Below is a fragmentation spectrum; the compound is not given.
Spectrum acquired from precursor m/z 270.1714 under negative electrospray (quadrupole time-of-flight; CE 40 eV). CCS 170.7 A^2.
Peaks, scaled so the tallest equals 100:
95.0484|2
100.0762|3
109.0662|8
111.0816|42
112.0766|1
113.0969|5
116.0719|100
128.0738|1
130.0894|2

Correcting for [M-H]-, the parent compound comes out at 270.1714 + 1.0073 = 271.1787 Da.
Tolerance 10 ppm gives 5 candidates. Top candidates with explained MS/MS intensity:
C14H25NO4 +1.2 ppm, 97%
C15H21N5 -3.8 ppm, 6%
C15H26FNS +6.2 ppm, 0%
C7H22FN7O3 +6.9 ppm, 66%
C12H22FN5O -8.0 ppm, 37%
The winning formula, C14H25NO4, shows a +1.2 ppm deviation and RDBE 3.
Can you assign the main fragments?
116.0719 C5H10NO2-, loss of C9H14O2
113.0969 C7H13O-, loss of C7H11NO3
111.0816 C7H11O-, loss of C7H13NO3
109.0662 C7H9O-, loss of C7H15NO3
Substructures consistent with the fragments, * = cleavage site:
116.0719 *NC(C(=O)O)C(C)C
113.0969 *OC1CCCC(C)C1
111.0816 *OC1CCCC(C)C1
109.0662 *COC1CCCC(*)C1
So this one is 3-methyl-2-{2-[(3-methylcyclohexyl)oxy]acetamido}butanoic acid, C14H25NO4, with SMILES CC1CCCC(OCC(=O)NC(C(=O)O)C(C)C)C1.
No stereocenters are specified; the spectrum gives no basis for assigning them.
